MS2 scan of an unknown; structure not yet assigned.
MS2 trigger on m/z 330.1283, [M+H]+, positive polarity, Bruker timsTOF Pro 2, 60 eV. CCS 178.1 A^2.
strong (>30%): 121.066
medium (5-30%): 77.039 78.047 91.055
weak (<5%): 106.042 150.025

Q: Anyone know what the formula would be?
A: C17H19N3O2S
Q: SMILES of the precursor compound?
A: COc1ccc(CN(CCO)c2ncnc3scc(C)c23)cc1
